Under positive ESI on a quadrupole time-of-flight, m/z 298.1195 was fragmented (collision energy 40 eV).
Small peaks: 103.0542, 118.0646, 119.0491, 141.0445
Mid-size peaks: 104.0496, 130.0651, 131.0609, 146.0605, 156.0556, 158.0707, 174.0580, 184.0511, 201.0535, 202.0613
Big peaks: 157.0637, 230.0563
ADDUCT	[M+H]+
FORMULA	C16H15N3O3
SMILES	O=C(O)c1cc(-c2ccco2)nc2c1cnn2C1CCCC1
